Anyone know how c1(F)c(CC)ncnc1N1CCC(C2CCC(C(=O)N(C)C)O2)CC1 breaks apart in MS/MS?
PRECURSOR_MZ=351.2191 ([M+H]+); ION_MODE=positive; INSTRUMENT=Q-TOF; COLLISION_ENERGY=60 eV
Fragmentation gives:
72.0447 | 0.09 = C3H6NO+ / 91.0547 | 0.07 = C7H7+ / 125.0517 | 0.12 = C6H6FN2+ / 126.0590 | 0.08 = C6H7FN2+ / 127.0666 | 0.05 = C6H8FN2+ / 139.0550 | 0.10 / 142.0783 | 0.12 = C6H9FN3+ / 154.0784 | 1.00 = C7H9FN3+ / 168.0938 | 0.11 = C8H11FN3+ / 180.0938 | 0.06 = C9H11FN3+ / 236.1559 | 0.12 = C13H19FN3+ / 250.1715 | 0.08 = C14H21FN3+
Collision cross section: 177.3
